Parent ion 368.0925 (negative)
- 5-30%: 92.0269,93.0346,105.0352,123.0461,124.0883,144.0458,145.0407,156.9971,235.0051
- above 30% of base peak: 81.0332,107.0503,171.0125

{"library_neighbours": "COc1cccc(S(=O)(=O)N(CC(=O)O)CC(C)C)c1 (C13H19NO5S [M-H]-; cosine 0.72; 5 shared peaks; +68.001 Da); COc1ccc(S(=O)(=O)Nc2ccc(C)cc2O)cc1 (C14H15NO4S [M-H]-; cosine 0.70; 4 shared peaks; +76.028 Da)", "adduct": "[M-H]-", "neutral_mass": "369.0995", "formula": "C15H19N3O6S", "smiles": "COc1cc(S(=O)(=O)Nc2ccn(C(C)C)n2)cc(C(=O)O)c1OC", "name": "2,3-dimethoxy-5-{[1-(propan-2-yl)-1H-pyrazol-3-yl]sulfamoyl}benzoic acid", "instrument": "Bruker timsTOF Pro 2", "collision_energy": "60 eV", "ccs": "189.6"}
